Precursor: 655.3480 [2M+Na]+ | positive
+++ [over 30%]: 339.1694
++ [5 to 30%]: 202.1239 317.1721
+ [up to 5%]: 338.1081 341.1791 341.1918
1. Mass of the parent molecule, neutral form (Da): 316.1787
2. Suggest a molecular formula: C18H24N2O3
3. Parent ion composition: C36H48N4NaO6+
4. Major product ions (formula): 202.1239 C13H16NO+
5. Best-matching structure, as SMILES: COc1ccc2c(c1)CCCCN2C(=O)C1CCCCC(=O)N1
6. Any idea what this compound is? 7-(7-methoxy-2,3,4,5-tetrahydro-1H-1-benzazepine-1-carbonyl)azepan-2-one
7. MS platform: Bruker timsTOF Pro 2
8. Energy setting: 60 eV
9. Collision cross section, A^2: 268.1
